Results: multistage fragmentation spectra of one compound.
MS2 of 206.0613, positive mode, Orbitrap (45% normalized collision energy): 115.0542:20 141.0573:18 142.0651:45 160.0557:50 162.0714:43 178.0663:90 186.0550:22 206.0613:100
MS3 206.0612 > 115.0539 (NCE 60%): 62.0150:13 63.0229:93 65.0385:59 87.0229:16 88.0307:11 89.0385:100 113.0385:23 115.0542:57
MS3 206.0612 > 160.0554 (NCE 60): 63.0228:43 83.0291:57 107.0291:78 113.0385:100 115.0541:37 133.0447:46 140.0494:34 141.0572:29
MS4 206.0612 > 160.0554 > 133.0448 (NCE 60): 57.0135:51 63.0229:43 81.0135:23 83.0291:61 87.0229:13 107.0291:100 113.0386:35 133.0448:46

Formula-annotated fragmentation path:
C11H9FNO2+ -(CH2O2)-> C10H7FN+ -(CHN)-> C9H6F+
1. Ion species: [M+H]+
2. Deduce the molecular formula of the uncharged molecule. C11H8FNO2
3. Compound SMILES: Cc1cc(F)c2ncc(C(=O)O)cc2c1
4. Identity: 8-fluoro-6-methylquinoline-3-carboxylic acid
